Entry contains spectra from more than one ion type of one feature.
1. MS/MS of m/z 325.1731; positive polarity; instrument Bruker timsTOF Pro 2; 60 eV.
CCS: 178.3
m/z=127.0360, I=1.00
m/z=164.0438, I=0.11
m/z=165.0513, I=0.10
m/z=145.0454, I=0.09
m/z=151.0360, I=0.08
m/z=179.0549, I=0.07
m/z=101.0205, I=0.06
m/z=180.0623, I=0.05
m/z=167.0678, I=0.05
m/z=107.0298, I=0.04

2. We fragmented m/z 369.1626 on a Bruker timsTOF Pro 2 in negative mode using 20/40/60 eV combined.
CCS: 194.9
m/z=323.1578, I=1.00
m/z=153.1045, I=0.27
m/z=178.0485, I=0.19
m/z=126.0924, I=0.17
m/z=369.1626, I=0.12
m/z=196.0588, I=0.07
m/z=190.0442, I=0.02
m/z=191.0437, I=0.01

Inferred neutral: 324.1658 from 325.1731 as [M+H]+; 324.1644 from 369.1626 as [M+HCOO]-
{"formula": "C17H22F2N2O2", "fragments": "from the [M+H]+ precursor, 179.0549 C10H7F2N+; 165.0513 C10H7F2+; 164.0438 C10H6F2+; 151.0360 C9H5F2+; 127.0360 C7H5F2+", "smiles": "O=C(CN1CC(O)CC1c1ccc(F)c(F)c1)NCC1CCC1", "name": "N-(cyclobutylmethyl)-2-[2-(3,4-difluorophenyl)-4-hydroxypyrrolidin-1-yl]acetamide"}
